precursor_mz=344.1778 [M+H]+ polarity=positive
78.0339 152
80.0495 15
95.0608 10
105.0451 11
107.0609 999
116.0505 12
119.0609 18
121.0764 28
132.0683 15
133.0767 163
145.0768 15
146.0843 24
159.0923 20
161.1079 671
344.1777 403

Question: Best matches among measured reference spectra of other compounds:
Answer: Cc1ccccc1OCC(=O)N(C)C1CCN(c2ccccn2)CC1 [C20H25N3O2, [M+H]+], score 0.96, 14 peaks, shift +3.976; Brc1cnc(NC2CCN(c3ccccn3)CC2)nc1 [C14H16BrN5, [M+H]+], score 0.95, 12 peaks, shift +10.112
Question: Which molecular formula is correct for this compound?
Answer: C19H22FN3O2
Question: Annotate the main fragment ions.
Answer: 107.0609 C6H7N2+, 78.0339 C5H4N+
Question: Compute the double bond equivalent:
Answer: 10
Question: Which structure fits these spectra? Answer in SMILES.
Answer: CN(C(=O)COc1ccccc1F)C1CCN(c2ccccn2)CC1
Question: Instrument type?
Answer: Bruker timsTOF Pro 2
Question: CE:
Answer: 20/40/60 eV combined
Question: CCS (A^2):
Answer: 175.8
